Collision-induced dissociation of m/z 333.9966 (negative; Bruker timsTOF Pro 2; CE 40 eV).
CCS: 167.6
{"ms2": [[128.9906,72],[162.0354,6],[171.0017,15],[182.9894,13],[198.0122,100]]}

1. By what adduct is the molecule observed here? [M-H]-
2. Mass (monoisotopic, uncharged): 335.0030
3. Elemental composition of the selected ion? C12H10ClFNO5S-
4. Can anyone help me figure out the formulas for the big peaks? 198.0122 C9H6ClFNO-; 171.0017 C8H5ClFO-; 128.9906 C6H3ClF-
5. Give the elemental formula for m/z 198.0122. C9H6ClFNO-
6. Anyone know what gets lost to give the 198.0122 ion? C3H4O4S
7. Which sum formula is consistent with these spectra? C12H11ClFNO5S
8. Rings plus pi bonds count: 7
9. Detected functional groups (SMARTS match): carboxylic acid, amide, benzene ring, aryl fluoride, aryl chloride
10. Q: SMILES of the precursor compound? O=C(O)C1CS(=O)(=O)CCN1C(=O)c1ccc(F)c(Cl)c1
